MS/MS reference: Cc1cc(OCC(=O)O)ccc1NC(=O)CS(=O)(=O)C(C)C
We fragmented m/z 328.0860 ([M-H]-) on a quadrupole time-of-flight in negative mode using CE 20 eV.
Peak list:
107.018 : 0.09 | 147.011 : 0.02 | 148.040 : 0.06 | 206.046 : 0.08 | 270.081 : 1.00 | 328.087 : 0.18
Collision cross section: 169.0
